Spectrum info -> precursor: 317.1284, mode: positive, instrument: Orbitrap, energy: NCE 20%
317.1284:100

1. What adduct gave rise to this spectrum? [M+H]+
2. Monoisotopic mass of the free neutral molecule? 316.1212
3. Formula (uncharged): C20H16N2O2
